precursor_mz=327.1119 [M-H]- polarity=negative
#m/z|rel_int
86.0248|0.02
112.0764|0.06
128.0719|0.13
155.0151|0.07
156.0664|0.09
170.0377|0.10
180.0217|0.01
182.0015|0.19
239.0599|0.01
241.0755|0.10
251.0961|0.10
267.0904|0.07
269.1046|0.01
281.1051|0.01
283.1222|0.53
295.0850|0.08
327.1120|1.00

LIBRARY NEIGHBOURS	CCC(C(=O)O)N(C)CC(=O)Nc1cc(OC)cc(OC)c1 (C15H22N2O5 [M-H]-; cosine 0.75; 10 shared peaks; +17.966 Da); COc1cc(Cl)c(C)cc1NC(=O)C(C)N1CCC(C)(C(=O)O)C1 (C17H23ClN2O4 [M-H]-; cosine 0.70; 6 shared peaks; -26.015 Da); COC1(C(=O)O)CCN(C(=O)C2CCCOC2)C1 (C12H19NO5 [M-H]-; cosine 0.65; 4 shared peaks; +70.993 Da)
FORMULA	C15H21ClN2O4
FRAGMENTS	283.1222 C14H20ClN2O2-, 182.0015 C8H5ClNO2-, 128.0719 C6H10NO2-
GROUPS	carboxylic acid, amide, methoxy, tertiary amine, benzene ring, aryl chloride
SMILES	OC(=O)CN(CC(=O)Nc1cc(C)c(Cl)cc1OC)C(C)C
INSTRUMENT	Bruker timsTOF Pro 2
COLLISION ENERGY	20 eV
CCS	179.8
